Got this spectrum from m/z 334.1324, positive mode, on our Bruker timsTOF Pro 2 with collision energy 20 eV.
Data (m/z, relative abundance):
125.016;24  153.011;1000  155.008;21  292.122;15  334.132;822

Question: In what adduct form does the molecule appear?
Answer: [M+H]+
Question: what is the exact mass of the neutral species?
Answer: 333.1244
Question: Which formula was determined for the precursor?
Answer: C17H21ClN3O2+
Question: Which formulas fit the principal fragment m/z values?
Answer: 153.011 C8H6ClO+
Question: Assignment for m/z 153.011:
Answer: C8H6ClO+
Question: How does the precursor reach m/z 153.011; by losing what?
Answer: C9H15N3O
Question: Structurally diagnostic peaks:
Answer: 125.016 = chlorobenzyl
Question: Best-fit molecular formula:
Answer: C17H20ClN3O2
Question: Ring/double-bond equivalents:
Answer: 9
Question: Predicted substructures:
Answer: amide; benzene ring; piperidine; aryl chloride
Question: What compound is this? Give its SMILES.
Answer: Cc1nc(CC2CCCN(C(=O)c3cccc(Cl)c3C)C2)no1
